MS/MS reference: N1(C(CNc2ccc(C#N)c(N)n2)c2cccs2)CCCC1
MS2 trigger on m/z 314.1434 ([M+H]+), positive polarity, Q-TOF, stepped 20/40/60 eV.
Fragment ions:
243.070	100	C12H11N4S+
118.040	28	C6H4N3+
226.044	18	C12H8N3S+
209.082	10
99.027	9	C5H7S+
159.067	8	C8H7N4+
97.011	8	C5H5S+
245.067	7
91.030	6	C5H3N2+
125.030	6	C6H7NS+
72.081	6	C4H10N+
109.011	5	C6H5S+
214.044	5	C11H8N3S+
145.051	3	C7H5N4+
199.032	3	C11H7N2S+
80.049	3	C5H6N+
132.056	3	C7H6N3+
110.018	2	C6H6S+
147.067	2	C7H7N4+
314.143	2	C16H20N5S+
